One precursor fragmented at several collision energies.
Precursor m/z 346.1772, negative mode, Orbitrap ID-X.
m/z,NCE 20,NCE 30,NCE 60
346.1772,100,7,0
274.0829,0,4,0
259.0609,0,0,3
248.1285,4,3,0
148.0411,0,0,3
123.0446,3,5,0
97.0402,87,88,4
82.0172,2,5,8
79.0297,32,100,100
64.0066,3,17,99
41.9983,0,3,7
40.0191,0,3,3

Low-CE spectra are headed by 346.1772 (C18H24N3O4-); high-CE spectra are headed by 79.0297 (C4H3N2-).
{"adduct": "[M-H]-", "fragments": "97.0402 C4H5N2O-; 79.0297 C4H3N2-; 64.0066 C3N2-", "formula": "C18H25N3O4", "smiles": "CCCCOc1ccc(C(C)NC(=O)c2cc(=O)[nH]n2C)cc1OC"}
